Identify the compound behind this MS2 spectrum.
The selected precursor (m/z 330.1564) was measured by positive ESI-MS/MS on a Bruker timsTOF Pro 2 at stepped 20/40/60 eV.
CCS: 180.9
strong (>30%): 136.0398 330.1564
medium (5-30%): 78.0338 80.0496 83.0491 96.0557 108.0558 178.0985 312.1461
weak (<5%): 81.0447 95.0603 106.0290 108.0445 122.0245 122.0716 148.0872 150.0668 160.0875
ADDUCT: [M+H]+
FORMULA: C16H19N5O3
SMILES: COc1ncccc1C(=O)NC1CCOCC1Nc1ccncn1
